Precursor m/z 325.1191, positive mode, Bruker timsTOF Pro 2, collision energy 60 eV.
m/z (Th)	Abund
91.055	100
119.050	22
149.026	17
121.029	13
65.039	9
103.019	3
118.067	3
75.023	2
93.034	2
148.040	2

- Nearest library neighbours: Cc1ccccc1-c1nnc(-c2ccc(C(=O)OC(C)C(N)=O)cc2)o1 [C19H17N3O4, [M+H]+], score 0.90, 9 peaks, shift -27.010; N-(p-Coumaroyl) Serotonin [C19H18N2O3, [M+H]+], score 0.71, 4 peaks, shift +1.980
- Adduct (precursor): [M+H]+
- Neutral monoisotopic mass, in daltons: 324.1110
- Formula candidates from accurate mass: C18H16N2O4 (+2.5 ppm), C11H13FN8O3 (+7.3 ppm), C23H16O2 (-9.9 ppm); 62 CHNOPSFCl formulas within 10 ppm
- Give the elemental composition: C18H16N2O4
- Can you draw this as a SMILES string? Cc1ccccc1-c1nnc(-c2ccc(C(=O)OCCO)cc2)o1
